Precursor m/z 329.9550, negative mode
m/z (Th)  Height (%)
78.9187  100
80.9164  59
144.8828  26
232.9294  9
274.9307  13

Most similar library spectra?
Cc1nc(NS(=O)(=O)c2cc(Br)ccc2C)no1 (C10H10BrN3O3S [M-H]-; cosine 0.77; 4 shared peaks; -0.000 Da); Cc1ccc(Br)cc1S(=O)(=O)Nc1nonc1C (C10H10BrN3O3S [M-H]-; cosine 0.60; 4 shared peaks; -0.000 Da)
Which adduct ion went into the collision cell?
[M-H]-
Molecular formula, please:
C10H10BrN3O3S
Which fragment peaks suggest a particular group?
78.9187 = bromide
Proposed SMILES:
Cc1nc(NS(=O)(=O)c2ccc(C)c(Br)c2)no1
MS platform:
Bruker timsTOF Pro 2
Which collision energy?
40 eV
Collision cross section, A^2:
162.5
